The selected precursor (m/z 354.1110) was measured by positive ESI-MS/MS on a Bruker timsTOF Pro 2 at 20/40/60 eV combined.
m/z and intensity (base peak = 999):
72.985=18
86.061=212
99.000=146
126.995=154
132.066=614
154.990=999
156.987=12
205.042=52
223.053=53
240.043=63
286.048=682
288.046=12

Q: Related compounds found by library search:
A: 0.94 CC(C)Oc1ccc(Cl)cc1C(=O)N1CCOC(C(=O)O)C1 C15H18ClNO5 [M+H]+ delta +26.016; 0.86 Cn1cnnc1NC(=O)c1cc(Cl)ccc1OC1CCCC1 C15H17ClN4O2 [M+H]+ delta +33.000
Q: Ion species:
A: [M+H]+
Q: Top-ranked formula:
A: C17H20ClNO5
Q: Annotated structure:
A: O=C(O)C1CN(C(=O)c2cc(Cl)ccc2OC2CCCC2)CCO1
